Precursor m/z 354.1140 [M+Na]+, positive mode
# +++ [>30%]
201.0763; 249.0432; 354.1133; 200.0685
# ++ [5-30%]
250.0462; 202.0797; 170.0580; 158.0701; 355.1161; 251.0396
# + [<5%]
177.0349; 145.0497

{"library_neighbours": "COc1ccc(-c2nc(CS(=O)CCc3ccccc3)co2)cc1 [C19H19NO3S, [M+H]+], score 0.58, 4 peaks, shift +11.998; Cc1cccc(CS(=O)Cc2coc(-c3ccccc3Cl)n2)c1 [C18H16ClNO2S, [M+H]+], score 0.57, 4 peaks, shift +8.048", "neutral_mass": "331.1242", "candidate_formulas": "C12H20F3NO6 (+1.5 ppm), C18H21NO3S (+1.7 ppm), C15H22FNO4S (-1.7 ppm), C10H25N3O5S2 (+3.7 ppm), C11H18FN7O2S (+6.4 ppm); 56 CHNOPSFCl formulas within 10 ppm", "formula": "C18H21NO3S", "fragments": "249.0432 C10H12NNaO3S+, 201.0763 C10H12NNaO2+, 200.0685 C10H11NNaO2+, 177.0349 C8H10NaOS+, 170.0580 C9H9NNaO+, 145.0497 C7H8NNaO+", "smiles": "COc1ccccc1NC(=O)C(C)S(=O)Cc1cccc(C)c1", "instrument": "Bruker timsTOF Pro 2", "collision_energy": "20/40/60 eV combined", "ccs": "180.8"}
